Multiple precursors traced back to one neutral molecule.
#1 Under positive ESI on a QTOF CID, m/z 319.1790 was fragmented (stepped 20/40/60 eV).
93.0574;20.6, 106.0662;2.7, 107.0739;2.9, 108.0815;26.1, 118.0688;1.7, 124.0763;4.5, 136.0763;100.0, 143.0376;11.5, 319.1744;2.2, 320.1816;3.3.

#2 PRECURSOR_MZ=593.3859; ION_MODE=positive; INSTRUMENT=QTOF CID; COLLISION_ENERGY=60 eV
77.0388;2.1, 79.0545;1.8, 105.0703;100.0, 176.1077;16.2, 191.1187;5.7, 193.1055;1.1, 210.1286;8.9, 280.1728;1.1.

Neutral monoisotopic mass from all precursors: 296.1898 from 319.1790 as [M+Na]+; 296.1893 from 593.3859 as [2M+H]+.
Which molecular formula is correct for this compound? C19H24N2O
Key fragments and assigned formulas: from the [M+Na]+ precursor, 143.0376 C9H5NO+, 136.0763 C8H10NO+, 108.0815 C7H10N+, 93.0574 C6H7N+
Best-matching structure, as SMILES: CCCC(=O)Nc1cccc(CNCc2ccc(C)cc2)c1
